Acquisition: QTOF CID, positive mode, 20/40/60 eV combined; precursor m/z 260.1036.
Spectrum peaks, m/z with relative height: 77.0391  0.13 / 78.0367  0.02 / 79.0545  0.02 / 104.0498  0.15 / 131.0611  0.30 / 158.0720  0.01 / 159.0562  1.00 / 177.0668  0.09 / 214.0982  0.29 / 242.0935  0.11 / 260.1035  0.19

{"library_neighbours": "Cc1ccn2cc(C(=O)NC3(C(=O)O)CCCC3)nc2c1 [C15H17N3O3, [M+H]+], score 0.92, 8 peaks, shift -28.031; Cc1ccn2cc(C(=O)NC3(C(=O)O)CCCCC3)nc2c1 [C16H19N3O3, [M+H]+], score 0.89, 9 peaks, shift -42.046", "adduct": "[M+H]+", "formula": "C13H13N3O3", "neutral_losses": "CH2O2 (formic acid (or H2O + CO)) to 214.0982", "groups": "carboxylic acid; amide; pyridine; imidazole", "smiles": "Cc1ccn2cc(C(=O)NC3(C(=O)O)CC3)nc2c1"}
